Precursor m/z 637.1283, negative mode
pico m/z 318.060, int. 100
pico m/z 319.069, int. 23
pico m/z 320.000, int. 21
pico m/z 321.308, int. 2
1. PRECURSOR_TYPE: [2M-H]-
2. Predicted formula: C13H15F2NO4S
3. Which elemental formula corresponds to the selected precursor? C26H29F4N2O8S2-
4. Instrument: Bruker timsTOF Pro 2
5. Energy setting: 40 eV
6. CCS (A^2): 237.2
